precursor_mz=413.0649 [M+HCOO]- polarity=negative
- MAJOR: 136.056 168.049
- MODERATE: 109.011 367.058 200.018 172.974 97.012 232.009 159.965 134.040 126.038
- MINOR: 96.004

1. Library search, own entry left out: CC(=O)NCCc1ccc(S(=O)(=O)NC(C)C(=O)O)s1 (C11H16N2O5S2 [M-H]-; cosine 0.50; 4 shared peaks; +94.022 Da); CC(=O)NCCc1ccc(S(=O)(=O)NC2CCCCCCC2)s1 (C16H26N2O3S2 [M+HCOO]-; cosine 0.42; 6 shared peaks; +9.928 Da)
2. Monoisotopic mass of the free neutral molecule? 368.0665
3. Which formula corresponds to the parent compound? C16H17FN2O3S2
4. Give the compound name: N-(2-{5-[(5-fluoro-2,3-dihydro-1H-indol-1-yl)sulfonyl]thiophen-2-yl}ethyl)acetamide
5. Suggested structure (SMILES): CC(=O)NCCc1ccc(S(=O)(=O)N2CCc3cc(F)ccc32)s1
6. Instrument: Bruker timsTOF Pro 2
7. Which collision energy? 40 eV
8. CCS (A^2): 182.5
